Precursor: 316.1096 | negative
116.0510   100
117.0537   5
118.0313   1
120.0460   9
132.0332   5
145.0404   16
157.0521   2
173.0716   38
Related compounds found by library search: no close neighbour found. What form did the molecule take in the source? [M-H]-. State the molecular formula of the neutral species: C19H15N3O2. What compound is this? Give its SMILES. O=C(Nc1ccc2oc(C3CC3)nc2c1)c1c[nH]c2ccccc12. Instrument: Bruker timsTOF Pro 2. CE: 40 eV. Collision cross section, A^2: 198.8.
